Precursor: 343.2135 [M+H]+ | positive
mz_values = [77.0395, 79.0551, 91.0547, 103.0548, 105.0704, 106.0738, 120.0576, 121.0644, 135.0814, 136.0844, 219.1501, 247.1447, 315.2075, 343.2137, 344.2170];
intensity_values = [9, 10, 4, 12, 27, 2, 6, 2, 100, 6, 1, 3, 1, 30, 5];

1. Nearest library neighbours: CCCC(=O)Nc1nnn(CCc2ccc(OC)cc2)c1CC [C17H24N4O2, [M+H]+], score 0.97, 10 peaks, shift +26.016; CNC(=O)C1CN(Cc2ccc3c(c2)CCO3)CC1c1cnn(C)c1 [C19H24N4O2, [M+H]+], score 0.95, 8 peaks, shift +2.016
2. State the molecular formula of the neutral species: C19H26N4O2
3. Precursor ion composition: C19H27N4O2+
4. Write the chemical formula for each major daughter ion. 135.0814 C9H11O+; 105.0704 C8H9+; 103.0548 C8H7+
5. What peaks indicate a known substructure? 91.0547 = benzyl/tropylium, 77.0395 = phenyl
6. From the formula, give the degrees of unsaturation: 9
7. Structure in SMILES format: CCc1c(NC(=O)C(C)C2CC2)nnn1CCc1ccc(OC)cc1
8. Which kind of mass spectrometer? Bruker timsTOF Pro 2
9. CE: 20/40/60 eV combined
10. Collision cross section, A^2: 182.8
